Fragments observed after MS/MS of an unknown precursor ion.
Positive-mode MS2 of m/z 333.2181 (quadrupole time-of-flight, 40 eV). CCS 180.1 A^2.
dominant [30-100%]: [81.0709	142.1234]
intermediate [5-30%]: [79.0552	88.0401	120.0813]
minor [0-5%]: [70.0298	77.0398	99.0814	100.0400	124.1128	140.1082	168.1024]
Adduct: [M+H]+
Formula: C19H28N2O3
Smiles: c1cccc(C(CNC(=O)N2CCOCC3(CCC3)C2)OCC)c1
